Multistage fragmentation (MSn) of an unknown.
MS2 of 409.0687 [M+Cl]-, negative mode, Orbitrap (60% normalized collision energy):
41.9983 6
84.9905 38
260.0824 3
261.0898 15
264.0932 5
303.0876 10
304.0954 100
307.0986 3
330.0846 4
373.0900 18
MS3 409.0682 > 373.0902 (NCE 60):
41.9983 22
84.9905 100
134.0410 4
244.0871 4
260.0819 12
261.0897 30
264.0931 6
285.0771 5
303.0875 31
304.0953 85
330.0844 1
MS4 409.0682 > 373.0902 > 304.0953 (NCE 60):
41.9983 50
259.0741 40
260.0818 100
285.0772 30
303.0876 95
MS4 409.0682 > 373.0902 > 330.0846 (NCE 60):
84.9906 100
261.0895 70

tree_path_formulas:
C18H13ClF3N4O2- -(ClH)-> C18H12F3N4O2- -(CHNO)-> C17H11F3N3O-
Which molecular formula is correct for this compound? C18H13F3N4O2
Assign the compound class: Pyrimidines and pyrimidine derivatives
Assigned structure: NC(=O)c1cccc(-c2cc(Nc3ccc(OC(F)(F)F)cc3)ncn2)c1
Give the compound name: GNF-2
